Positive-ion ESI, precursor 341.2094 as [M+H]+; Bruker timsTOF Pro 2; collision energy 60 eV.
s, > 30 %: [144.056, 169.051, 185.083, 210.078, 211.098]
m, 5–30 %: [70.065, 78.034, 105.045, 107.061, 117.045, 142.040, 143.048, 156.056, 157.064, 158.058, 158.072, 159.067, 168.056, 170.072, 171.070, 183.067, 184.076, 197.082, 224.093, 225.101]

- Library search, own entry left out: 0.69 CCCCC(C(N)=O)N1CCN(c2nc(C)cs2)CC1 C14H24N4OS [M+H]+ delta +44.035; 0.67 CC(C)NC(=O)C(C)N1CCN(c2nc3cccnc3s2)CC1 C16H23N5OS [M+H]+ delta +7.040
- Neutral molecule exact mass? 340.2012
- What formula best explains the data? C18H24N6O
- What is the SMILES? CC(C)NC(=O)C(C)N1CCN(c2nc3ccccn3c2C#N)CC1
